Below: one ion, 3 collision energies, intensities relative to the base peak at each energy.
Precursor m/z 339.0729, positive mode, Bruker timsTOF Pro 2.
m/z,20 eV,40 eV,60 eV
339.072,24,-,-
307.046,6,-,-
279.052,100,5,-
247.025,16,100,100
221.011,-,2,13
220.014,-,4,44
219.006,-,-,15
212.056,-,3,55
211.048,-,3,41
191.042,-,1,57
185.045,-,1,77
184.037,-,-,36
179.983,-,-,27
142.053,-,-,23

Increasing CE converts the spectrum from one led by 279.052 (C11H11ClF3N2O+) to one led by 247.025 (C10H7ClF3N2+).
Give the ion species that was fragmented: [M+H]+. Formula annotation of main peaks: 279.052 C11H11ClF3N2O+, 247.025 C10H7ClF3N2+, 220.014 C9H6ClF3N+, 212.056 C10H7F3N2+, 211.048 C10H6F3N2+, 179.983 C6H2ClF3N+. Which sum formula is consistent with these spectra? C13H14ClF3N2O3. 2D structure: COC(=O)C1CC(OC)CN1c1ncc(C(F)(F)F)cc1Cl.
